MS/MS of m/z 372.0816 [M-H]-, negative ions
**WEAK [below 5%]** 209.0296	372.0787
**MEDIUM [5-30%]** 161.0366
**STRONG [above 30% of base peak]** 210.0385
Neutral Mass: 373.0885
Candidate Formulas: C11H20ClN3O9 (+0.2 ppm), C21H15N3O2S (+1.0 ppm), C11H13F2N9O2S (+2.1 ppm), C13H16FN5O5S (+8.7 ppm); 131 CHNOPSFCl formulas within 10 ppm
Formula: C21H15N3O2S
Fragments: 210.0385 C13H8NS-; 161.0366 C8H5N2O2-
Name: N-(4-carbamoylphenyl)-2-(thiophen-2-yl)quinoline-4-carboxamide
Smiles: NC(=O)c1ccc(NC(=O)c2cc(-c3cccs3)nc3ccccc23)cc1
Instrument: Bruker timsTOF Pro 2
Collision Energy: 40 eV
Ccs: 195.7
